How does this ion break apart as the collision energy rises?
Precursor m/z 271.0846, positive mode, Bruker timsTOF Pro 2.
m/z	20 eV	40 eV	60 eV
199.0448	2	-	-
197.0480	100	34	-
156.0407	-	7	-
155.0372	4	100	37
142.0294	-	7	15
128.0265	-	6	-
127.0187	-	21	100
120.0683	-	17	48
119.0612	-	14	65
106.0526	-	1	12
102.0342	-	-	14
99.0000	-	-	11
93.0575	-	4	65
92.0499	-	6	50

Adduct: [M+H]+
Fragments: 197.0480 C9H10ClN2O+, 155.0372 C7H8ClN2+, 142.0294 C9H4NO+, 120.0683 C7H8N2+, 119.0612 C7H7N2+, 106.0526 C6H6N2+, 102.0342 C7H4N+, 92.0499 C6H6N+
Formula: C12H15ClN2O3
Smiles: CC(=O)Nc1ccc(Cl)c(NCC(=O)OCC)c1
